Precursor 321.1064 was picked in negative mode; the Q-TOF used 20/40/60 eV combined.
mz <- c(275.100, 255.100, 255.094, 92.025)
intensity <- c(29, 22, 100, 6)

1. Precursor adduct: [M+HCOO]-
2. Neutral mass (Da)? 276.1086
3. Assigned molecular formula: C12H15F3N2O2
4. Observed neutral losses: CH2O2 (formic acid from the adduct) to 275.100
5. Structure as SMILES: CCC(Nc1cccc(OCC(F)(F)F)c1)C(N)=O
6. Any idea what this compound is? 2-{[3-(2,2,2-trifluoroethoxy)phenyl]amino}butanamide
